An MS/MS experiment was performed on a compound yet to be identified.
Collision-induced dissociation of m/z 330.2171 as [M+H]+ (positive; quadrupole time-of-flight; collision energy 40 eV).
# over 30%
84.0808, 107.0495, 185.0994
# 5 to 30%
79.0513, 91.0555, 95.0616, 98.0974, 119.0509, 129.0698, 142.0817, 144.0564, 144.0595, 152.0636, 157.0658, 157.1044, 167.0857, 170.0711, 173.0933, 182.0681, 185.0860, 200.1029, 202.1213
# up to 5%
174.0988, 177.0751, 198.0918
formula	C19H27N3O2
name	1-{4-amino-3,4-dihydrospiro[1-benzopyran-2,4'-piperidin]-1'-yl}-2-(cyclopropylamino)propan-1-one
smiles	CC(NC1CC1)C(=O)N1CCC2(CC1)CC(N)c1ccccc1O2
